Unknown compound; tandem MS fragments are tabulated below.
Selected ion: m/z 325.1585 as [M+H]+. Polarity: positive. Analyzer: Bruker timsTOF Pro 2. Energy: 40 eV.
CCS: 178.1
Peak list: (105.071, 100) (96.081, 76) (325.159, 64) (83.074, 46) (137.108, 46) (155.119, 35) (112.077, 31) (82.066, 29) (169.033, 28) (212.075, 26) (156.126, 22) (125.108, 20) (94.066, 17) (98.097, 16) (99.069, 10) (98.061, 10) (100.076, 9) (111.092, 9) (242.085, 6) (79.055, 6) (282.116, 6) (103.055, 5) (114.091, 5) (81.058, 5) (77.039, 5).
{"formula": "C16H24N2O3S", "smiles": "Cc1ccc(S(=O)(=O)N2CCOC3CCN(C)CC32)c(C)c1", "name": "4-(2,4-dimethylbenzenesulfonyl)-6-methyl-octahydro-2H-pyrido[4,3-b][1,4]oxazine"}
